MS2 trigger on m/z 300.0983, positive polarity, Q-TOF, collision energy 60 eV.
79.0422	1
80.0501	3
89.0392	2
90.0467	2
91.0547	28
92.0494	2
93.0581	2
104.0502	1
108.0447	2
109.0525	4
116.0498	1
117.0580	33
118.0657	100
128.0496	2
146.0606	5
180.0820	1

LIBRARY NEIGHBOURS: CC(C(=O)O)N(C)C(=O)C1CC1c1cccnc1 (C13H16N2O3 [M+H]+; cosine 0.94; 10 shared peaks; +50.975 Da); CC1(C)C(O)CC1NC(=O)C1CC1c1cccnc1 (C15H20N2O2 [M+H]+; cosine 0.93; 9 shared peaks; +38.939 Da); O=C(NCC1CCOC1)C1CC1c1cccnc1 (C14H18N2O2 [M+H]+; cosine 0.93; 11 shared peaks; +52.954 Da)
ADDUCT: [M+H]+
FORMULA: C15H13N3O4
SMILES: O=C(Nc1ccc(O)c([N+](=O)[O-])c1)C1CC1c1cccnc1
